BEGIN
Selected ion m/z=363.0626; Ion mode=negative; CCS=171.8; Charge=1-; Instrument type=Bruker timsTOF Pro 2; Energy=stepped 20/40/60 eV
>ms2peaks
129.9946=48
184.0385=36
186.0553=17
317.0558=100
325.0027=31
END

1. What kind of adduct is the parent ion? [M+HCOO]-
2. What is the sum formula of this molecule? C13H13F3N2O2S
3. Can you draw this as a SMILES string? N#CCCCS(=O)(=O)N1CCc2c1cccc2C(F)(F)F
4. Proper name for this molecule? 4-{[4-(trifluoromethyl)-2,3-dihydro-1H-indol-1-yl]sulfonyl}butanenitrile
